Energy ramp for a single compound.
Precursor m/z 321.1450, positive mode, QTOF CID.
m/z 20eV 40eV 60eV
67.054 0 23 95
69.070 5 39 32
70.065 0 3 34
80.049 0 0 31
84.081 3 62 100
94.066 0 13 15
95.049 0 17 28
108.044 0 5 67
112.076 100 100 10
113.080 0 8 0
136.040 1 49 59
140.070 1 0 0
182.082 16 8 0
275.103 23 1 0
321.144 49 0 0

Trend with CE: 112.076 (C6H10NO+) dominant early, 84.081 (C5H10N+) dominant late.
Precursor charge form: [M+H]+. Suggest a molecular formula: C16H20N2O5. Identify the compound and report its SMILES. C(C)OC(=O)c1cc(NC(=O)C2CCCCC(=O)N2)ccc1O. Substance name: ethyl 2-hydroxy-5-(7-oxoazepane-2-amido)benzoate.
